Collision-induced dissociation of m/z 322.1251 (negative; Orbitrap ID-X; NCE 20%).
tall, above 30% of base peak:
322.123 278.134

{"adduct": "[M-H]-", "neutral_mass": "323.1322", "formula": "C20H18FNO2", "smiles": "CC(C)c1cc(O)c(-c2ccccc2)c(=O)n1-c1ccc(F)cc1"}
